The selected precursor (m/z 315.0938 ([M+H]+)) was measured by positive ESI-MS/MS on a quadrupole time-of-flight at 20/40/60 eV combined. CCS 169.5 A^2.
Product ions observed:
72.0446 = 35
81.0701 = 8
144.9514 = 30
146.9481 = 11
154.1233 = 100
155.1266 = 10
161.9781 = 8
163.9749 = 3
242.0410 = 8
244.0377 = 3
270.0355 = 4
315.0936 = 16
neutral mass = 314.0856
precursor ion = C14H20ClN2O2S+
fragments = 242.0410 C11H13ClNOS+; 161.9781 C5H5ClNOS+; 154.1233 C9H16NO+; 144.9514 C5H2ClOS+; 72.0446 C3H6NO+
formula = C14H19ClN2O2S
rdbe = 6
groups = amide, thiophene, aryl chloride
smiles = CN(C)C(=O)C1CCCC(NC(=O)c2sccc2Cl)C1
name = 3-chloro-N-[3-(dimethylcarbamoyl)cyclohexyl]thiophene-2-carboxamide
